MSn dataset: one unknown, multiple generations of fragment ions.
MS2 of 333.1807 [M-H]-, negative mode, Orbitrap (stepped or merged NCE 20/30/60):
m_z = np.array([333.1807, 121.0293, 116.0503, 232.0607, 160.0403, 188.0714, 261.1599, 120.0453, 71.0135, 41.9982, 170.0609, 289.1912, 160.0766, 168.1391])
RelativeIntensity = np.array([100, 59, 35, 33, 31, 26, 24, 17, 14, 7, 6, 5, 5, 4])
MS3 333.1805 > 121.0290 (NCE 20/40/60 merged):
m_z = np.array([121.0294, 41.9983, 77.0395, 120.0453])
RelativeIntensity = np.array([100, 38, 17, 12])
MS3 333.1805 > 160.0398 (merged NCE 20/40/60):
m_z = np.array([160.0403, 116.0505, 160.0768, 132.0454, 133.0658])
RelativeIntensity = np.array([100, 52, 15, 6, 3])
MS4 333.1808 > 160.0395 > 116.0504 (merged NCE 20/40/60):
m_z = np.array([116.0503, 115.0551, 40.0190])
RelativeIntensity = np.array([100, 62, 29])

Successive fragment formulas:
C18H25N2O4- -(C9H19NO2)-> C9H6NO2- -(CO2)-> C8H6N-
{"formula": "C18H26N2O4", "smiles": "CCCN(CCC)C(=O)C(CCC(=O)O)NC(=O)c1ccccc1", "name": "proglumide"}
